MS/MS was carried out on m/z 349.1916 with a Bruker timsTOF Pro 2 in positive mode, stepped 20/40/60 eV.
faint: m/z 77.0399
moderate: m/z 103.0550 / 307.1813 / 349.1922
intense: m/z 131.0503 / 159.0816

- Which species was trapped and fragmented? [M+H]+
- Formula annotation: C22H24N2O2
- Substructures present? amide; benzene ring
- Enter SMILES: CC(=O)N1CCCN(C(=O)c2ccc(C3CCC3)cc2)c2ccccc21
